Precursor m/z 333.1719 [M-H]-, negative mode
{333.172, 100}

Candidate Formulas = C12H23F5N4O (-0.1 ppm), C20H22N4O (-0.6 ppm), C20H30S2 (+0.8 ppm), C19H26O5 (+3.4 ppm), C9H24F2N6O5 (+4.6 ppm); 17 CHNOPSFCl formulas within 5 ppm
Formula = C20H22N4O
Precursor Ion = C20H21N4O-
Instrument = Orbitrap ID-X
Collision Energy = NCE 20
